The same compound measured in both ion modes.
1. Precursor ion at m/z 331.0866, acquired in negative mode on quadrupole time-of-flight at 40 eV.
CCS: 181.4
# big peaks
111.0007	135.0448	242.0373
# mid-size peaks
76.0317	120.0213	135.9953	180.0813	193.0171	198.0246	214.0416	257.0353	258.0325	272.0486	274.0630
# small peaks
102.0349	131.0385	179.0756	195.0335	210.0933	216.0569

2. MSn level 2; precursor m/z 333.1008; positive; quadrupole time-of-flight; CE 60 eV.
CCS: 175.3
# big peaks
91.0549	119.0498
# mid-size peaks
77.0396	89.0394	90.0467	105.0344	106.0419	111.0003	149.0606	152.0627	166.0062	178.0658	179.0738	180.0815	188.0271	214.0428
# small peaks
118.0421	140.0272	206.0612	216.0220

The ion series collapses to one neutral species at 332.0939 from 331.0866 as [M-H]-; 332.0935 from 333.1008 as [M+H]+.
Question: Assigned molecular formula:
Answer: C17H17ClN2O3
Question: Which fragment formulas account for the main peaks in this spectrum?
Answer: from the [M+H]+ precursor, 180.0815 C13H10N+; 149.0606 C9H9O2+; 119.0498 C8H7O+; 91.0549 C7H7+; 90.0467 C7H6+
Question: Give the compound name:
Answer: methyl 3-({[4-chloro-2-(methylcarbamoyl)phenyl]amino}methyl)benzoate
Question: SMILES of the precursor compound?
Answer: CNC(=O)c1cc(Cl)ccc1NCc1cccc(C(=O)OC)c1
